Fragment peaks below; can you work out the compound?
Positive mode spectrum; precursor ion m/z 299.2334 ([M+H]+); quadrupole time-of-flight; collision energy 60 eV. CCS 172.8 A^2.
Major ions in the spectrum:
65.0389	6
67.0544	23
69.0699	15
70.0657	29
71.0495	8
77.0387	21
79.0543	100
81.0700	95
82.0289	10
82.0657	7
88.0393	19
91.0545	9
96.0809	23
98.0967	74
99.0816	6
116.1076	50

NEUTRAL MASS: 298.2256
FRAGMENTS: 116.1076 C6H14NO+; 98.0967 C6H12N+; 81.0700 C6H9+; 79.0543 C6H7+; 70.0657 C4H8N+
FORMULA: C16H30N2O3
GROUPS: alcohol; methoxy; urea; piperidine
SMILES: CCC1(CC)C(NC(=O)N2CCCC(CO)C2)CC1OC
